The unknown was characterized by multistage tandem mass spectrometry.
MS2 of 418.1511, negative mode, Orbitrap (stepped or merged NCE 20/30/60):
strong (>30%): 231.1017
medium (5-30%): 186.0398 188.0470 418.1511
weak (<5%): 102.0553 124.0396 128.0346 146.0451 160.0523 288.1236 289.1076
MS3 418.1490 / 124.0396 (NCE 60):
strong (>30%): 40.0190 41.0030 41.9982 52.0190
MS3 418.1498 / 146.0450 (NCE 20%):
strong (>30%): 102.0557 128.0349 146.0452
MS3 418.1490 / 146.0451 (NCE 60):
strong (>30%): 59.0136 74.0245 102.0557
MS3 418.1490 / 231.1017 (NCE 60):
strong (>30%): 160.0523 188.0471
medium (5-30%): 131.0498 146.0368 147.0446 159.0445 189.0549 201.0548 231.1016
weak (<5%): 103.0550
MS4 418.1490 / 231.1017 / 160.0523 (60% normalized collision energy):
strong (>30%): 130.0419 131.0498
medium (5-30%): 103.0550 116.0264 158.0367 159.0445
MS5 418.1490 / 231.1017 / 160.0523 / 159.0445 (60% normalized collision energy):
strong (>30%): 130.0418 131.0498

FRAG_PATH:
C21H24NO8-, minus C15H18O6 gives C6H6NO2-
C21H24NO8-, minus C16H16O4 gives C5H8NO4-
C21H24NO8-, minus C16H16O4 gives C5H8NO4-
C21H24NO8-, minus C7H9NO5 gives C14H15O3-, minus C4H7O gives C10H8O2-, minus H gives C10H7O2-
adduct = [M-H]-
formula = C21H25NO8
smiles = C(CCC)c1cc(=O)oc2c(C)c(OCC(=O)NC(CCC(=O)O)C(=O)O)ccc12
name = EiM07-16978
